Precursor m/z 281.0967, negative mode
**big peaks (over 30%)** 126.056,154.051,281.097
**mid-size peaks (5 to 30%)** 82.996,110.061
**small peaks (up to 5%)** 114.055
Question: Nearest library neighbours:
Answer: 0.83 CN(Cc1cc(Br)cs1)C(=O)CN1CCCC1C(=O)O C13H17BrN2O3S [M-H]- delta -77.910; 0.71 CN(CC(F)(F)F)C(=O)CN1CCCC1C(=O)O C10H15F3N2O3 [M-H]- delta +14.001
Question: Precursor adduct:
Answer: [M-H]-
Question: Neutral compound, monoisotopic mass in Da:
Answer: 282.1038
Question: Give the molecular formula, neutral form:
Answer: C13H18N2O3S
Question: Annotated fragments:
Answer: 154.051 C7H8NO3-; 126.056 C6H8NO2-; 110.061 C6H8NO-; 82.996 C4H3S-
Question: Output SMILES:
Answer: CN(Cc1cccs1)C(=O)CN1CCCC1C(=O)O
Question: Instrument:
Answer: Bruker timsTOF Pro 2
Question: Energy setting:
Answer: 20/40/60 eV combined
Question: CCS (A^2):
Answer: 176.9
